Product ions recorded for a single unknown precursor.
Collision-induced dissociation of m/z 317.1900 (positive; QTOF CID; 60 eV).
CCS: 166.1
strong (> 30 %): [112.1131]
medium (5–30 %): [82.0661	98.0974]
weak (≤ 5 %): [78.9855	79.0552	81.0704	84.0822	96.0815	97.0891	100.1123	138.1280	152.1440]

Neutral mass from [M+H]+: 317.1900 - 1.0073 = 316.1827 Da.
Taking C15H28N2O3S from the 21 candidates at 10 ppm (+2.1 ppm error, RDBE 3).
Product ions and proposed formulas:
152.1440 C10H18N+, loss of C5H11NO3S
112.1131 C7H14N+, loss of C8H15NO3S
98.0974 C6H12N+, loss of C9H17NO3S
97.0891 C6H11N+, loss of C9H18NO3S
96.0815 C6H10N+, loss of C9H19NO3S
84.0822 C5H10N+, loss of C10H19NO3S; tetrahydropyridinium (piperidine type)
82.0661 C5H8N+, loss of C10H21NO3S
79.0552 C6H7+, loss of C9H22N2O3S
Confirmed: N1(CC2CCCN(C(=O)CS(C)(=O)=O)C2)CCCCCC1 (C15H28N2O3S).
Other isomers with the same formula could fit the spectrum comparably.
